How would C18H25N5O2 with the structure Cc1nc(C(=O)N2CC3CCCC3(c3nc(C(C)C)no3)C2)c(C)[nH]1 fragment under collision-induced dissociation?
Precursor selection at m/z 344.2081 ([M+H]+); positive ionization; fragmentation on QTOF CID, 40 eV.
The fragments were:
82.0295 2
95.0610 3
110.0974 12
123.0560 100
222.1609 9
